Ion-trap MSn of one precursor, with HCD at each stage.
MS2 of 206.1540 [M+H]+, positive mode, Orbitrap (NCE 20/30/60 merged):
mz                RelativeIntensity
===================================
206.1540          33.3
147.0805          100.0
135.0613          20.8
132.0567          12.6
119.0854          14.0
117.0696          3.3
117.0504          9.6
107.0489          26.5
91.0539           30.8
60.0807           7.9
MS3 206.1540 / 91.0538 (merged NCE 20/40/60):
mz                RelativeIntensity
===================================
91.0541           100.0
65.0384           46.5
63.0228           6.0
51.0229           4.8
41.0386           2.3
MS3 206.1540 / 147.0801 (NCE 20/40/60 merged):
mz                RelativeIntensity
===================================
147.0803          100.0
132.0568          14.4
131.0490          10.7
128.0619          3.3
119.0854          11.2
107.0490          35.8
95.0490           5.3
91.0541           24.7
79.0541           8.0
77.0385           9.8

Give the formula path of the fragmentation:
C13H20NO+, minus C6H13NO gives C7H7+
C13H20NO+, minus C3H9N gives C10H11O+
Formula: C13H19NO
Smiles: CCCNC1CCc2c(O)cccc2C1
